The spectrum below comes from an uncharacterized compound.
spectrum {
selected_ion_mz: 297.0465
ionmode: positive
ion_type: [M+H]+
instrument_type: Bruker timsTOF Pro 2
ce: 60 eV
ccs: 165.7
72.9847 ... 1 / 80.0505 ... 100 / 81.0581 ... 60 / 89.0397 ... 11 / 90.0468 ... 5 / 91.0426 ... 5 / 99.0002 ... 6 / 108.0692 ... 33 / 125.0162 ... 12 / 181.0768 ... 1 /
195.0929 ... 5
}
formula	C13H13ClN2O2S
name	4-chloro-3-methyl-N-(6-methylpyridin-2-yl)benzene-1-sulfonamide
smiles	Cc1cccc(NS(=O)(=O)c2ccc(Cl)c(C)c2)n1
